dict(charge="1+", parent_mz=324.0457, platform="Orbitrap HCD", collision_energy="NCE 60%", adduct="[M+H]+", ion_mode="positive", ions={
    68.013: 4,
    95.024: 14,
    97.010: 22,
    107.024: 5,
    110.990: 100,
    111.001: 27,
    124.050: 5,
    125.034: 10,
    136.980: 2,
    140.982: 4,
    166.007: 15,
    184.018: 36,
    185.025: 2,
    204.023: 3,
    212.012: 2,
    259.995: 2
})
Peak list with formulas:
184.018 C6H6N3O2S+; 166.007 C6H4N3OS+; 140.982 C6H5S2+; 124.050 C5H6N3O+; 111.001 C4H3N2S+; 110.990 C5H3OS+; 107.024 C5H3N2O+; 97.010 C5H5S+
Propose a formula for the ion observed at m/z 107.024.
C5H3N2O+
Determine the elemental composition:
C13H13N3O3S2
Any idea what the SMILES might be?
CCOC(=O)c1cnc(SCC(=O)c2cccs2)nc1N
Any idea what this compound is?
ethyl 4-amino-2-{[2-oxo-2-(2-thienyl)ethyl]sulfanyl}-5-pyrimidinecarboxylate
